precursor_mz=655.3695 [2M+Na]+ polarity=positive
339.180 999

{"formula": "C17H24N4O2", "instrument": "Bruker timsTOF Pro 2", "collision_energy": "40 eV", "ccs": "254.6"}
